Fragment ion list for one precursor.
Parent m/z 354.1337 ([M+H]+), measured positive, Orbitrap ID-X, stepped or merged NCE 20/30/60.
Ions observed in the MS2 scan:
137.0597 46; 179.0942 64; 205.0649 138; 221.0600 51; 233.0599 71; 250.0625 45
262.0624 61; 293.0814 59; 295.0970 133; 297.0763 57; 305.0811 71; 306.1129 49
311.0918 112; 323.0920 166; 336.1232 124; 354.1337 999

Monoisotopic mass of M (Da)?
353.1263
Which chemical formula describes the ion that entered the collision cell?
C20H20NO5+
What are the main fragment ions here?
336.1232 C20H18NO4+, 323.0920 C19H15O5+, 311.0918 C18H15O5+, 295.0970 C18H15O4+, 205.0649 C15H9O+
How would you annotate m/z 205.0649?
C15H9O+
What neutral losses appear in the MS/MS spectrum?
H2O (water) to 336.1232, CH5N (methylamine) to 323.0920
Empirical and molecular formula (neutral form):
C20H19NO5
What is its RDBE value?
12
To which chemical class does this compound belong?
Indanones
What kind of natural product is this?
Alkaloids / Tyrosine alkaloids / Aporphine alkaloids
What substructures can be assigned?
ketone; phenol; methoxy; tertiary amine; benzene ring
Putative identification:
Parfumine
Can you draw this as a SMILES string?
COc1cc2c(cc1O)C1(Cc3ccc4c(c3C1=O)OCO4)N(C)CC2
Known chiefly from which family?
Papaveraceae
